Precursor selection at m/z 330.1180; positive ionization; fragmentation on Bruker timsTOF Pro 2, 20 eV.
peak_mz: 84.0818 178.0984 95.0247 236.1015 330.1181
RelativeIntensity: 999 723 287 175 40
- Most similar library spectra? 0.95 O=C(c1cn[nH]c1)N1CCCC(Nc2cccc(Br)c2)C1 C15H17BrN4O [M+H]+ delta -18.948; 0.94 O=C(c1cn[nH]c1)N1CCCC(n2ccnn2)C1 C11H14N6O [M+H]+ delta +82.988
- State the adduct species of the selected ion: [M+H]+
- Neutral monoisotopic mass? 329.1100
- Candidate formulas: C15H18ClF2N3O (+0.2 ppm), C13H14F3N5O2 (+2.3 ppm), C13H20ClN5OS (+9.2 ppm), C16H11N9 (-9.2 ppm), C11H13F6N5 (+9.7 ppm); 55 CHNOPSFCl formulas within 10 ppm
- State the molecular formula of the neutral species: C13H14F3N5O2
- Note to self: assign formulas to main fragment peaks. 236.1015 C9H13F3N3O+, 84.0818 C5H10N+
- Functional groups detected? amide; piperidine; pyrazole; trifluoromethyl
- Annotation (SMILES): O=C(c1cn[nH]c1)N1CCCCC1c1nnc(CC(F)(F)F)o1
